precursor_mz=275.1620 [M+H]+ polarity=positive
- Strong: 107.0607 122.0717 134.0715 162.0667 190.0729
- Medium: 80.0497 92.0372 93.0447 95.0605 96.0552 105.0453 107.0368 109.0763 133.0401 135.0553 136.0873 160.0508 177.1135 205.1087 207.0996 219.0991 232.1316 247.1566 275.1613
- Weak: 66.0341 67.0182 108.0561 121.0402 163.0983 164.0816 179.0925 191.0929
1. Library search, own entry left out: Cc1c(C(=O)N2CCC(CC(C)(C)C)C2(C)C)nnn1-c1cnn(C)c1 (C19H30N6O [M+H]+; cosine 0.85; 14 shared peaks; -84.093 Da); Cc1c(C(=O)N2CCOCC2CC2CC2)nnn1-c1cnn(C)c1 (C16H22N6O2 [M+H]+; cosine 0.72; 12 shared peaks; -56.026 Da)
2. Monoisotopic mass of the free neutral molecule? 274.1542
3. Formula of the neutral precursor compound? C13H18N6O
4. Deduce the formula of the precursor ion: C13H19N6O+
5. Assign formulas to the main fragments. 219.0991 C9H11N6O+, 207.0996 C8H11N6O+, 190.0729 C8H8N5O+, 162.0667 C8H8N3O+, 107.0368 C4H3N4+
6. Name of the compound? N-[(1S)-2,2-dimethylcyclopropyl]-5-methyl-1-(1-methyl-1H-pyrazol-4-yl)-1H-1,2,3-triazole-4-carboxamide
7. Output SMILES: Cc1c(C(=O)NC2CC2(C)C)nnn1-c1cnn(C)c1
8. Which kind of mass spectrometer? Bruker timsTOF Pro 2
9. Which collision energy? stepped 20/40/60 eV
10. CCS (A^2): 165.7
